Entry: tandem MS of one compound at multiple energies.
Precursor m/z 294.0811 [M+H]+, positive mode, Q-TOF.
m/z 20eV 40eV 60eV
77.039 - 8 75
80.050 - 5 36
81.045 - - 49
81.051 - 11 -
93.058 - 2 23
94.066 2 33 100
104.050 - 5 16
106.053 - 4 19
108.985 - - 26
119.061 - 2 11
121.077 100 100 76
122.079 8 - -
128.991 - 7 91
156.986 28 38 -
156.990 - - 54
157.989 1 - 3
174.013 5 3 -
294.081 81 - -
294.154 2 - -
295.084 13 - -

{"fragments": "156.986 C7H3ClFO+; 128.991 C6H3ClF+; 121.077 C7H9N2+; 106.053 C6H6N2+", "formula": "C14H13ClFN3O", "smiles": "O=C(NC1CCc2[nH]ncc2C1)c1cc(F)ccc1Cl"}
